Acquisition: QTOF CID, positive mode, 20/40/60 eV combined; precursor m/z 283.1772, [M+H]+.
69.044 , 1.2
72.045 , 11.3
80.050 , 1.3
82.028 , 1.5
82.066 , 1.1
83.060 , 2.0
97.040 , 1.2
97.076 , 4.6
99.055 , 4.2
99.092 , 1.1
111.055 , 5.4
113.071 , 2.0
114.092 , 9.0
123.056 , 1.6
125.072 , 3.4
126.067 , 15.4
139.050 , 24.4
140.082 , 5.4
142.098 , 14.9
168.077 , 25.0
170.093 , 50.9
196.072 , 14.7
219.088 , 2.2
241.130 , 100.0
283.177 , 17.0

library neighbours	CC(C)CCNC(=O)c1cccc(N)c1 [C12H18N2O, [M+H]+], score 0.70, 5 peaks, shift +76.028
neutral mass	282.1692
formula	C13H22N4O3
precursor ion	C13H23N4O3+
fragments	241.130 C10H17N4O3+, 170.093 C7H12N3O2+, 168.077 C7H10N3O2+, 139.050 C6H7N2O2+, 126.067 C5H8N3O+
neutral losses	C3H6 (propene) to 241.130
smiles	CCN(C(=O)N1CCN2C(=O)C(=O)NCC2C1)C(C)C
